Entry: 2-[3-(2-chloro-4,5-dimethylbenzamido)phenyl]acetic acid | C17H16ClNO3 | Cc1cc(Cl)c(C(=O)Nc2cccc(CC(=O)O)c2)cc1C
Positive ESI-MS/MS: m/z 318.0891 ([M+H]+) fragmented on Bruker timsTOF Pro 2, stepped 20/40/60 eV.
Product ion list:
mass/charge | 77.040 | 103.055 | 104.050 | 104.062 | 132.046 | 139.032 | 167.027 | 208.113 | 222.092 | 236.108 | 272.084 | 318.090
INTENSITY | 77 | 137 | 39 | 59 | 426 | 180 | 509 | 26 | 31 | 478 | 999 | 130
ion | C6H5+ | C8H7+ | C7H6N+ | C8H8+ | C8H6NO+ | C8H8Cl+ | C9H8ClO+ | C15H14N+ | C15H12NO+ | C16H14NO+ | C16H15ClNO+ | C17H17ClNO3+
